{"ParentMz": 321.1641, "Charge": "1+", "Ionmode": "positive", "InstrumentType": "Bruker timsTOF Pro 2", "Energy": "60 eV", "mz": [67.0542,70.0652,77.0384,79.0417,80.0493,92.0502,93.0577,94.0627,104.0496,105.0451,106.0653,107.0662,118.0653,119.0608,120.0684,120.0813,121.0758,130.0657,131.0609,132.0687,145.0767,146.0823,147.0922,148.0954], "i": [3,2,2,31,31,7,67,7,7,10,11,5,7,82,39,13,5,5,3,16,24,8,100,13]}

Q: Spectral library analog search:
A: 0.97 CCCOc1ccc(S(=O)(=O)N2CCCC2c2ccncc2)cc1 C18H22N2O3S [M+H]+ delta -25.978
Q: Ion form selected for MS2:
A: [M+H]+
Q: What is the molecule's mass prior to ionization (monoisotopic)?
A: 320.1558
Q: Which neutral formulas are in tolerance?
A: C25H20 (+1.0 ppm), C17H24N2O2S (+3.0 ppm), C12H24F4N2OS (+7.1 ppm), C8H23F2N6O3P (+9.7 ppm); 35 CHNOPSFCl formulas within 10 ppm
Q: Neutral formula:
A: C17H24N2O2S
Q: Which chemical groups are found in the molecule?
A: sulfonamide; pyridine; pyrrolidine
Q: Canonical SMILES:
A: O=S(=O)(CC12CCC(CC1)C2)N1CCCC1c1ccncc1
Q: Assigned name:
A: 4-[1-({bicyclo[2.2.1]heptan-1-yl}methanesulfonyl)pyrrolidin-2-yl]pyridine
